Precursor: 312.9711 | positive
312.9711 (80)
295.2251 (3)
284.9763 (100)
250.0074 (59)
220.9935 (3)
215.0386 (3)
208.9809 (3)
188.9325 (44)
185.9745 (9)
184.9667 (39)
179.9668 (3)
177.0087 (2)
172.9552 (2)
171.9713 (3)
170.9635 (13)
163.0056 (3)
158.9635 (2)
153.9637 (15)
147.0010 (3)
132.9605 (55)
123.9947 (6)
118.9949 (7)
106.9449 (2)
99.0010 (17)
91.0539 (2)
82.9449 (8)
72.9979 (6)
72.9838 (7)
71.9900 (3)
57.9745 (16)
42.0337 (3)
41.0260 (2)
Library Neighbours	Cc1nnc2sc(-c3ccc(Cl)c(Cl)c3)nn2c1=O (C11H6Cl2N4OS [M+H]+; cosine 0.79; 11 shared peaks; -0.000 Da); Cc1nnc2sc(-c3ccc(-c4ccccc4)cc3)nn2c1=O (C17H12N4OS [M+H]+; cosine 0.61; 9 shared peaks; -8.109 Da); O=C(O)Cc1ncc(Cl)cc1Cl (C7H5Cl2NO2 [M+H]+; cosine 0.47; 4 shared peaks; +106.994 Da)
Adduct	[M+H]+
Neutral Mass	311.9639
Candidate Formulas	C12H3F3N2OS2 (-0.2 ppm), C11H6Cl2N4OS (-0.4 ppm), C9H2ClFN6O2S (+1.8 ppm), C8H7Cl2FN4O2S (-4.0 ppm); 33 CHNOPSFCl formulas within 5 ppm
Formula	C11H6Cl2N4OS
Smiles	c1(Cl)cc(Cl)ccc1-c1nn2c(=O)c(C)nnc2s1
Instrument	Orbitrap ID-X, MSn scans merged into one pseudo-MS2
Collision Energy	NCE 20/30/40/60 merged
